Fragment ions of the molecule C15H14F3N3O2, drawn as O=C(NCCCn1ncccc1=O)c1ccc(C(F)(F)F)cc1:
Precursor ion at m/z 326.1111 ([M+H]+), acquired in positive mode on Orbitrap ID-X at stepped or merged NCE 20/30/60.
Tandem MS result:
SHORT (≤ 5 %) | 127.0498	136.0865 [C7H10N3+]	145.0259 [C7H4F3+]
MEDIUM (5–30 %) | 97.0392 [C4H5N2O+]	109.0393 [C5H5N2O+]	326.1114 [C15H15F3N3O2+]
TALL (> 30 %) | 137.0706 [C7H9N2O+]	173.0208 [C8H4F3O+]	230.0787 [C11H11F3NO+]
